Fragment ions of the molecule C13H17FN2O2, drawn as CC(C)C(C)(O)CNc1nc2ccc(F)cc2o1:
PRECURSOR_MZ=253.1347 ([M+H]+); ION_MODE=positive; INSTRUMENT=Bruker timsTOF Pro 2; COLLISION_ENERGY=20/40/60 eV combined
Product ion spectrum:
big peaks:
98.0402, 100.1123 [C6H14N+], 110.0401 [C6H5FN+], 128.0508, 183.0568, 253.1354 [C13H18FN2O2+]
mid-size peaks:
83.0294, 83.0856 [C6H11+], 111.0243, 126.0347, 171.0573
small peaks:
71.0296, 90.0344, 100.0556
CCS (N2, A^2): 156.8
